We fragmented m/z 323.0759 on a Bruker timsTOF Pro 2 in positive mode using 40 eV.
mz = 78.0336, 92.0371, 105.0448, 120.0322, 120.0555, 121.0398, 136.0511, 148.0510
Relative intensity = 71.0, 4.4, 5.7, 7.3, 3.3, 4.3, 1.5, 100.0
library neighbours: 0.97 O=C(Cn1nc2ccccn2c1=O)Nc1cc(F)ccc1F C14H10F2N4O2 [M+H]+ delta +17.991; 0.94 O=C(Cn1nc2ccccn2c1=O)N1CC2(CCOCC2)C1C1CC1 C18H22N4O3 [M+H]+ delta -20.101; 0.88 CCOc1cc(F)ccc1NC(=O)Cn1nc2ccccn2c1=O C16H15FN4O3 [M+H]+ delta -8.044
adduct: [M+H]+
formula: C14H9F3N4O2
precursor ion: C14H10F3N4O2+
fragments: 148.0510 C7H6N3O+, 120.0555 C6H6N3+
smiles: O=C(Cn1nc2ccccn2c1=O)Nc1ccc(F)c(F)c1F
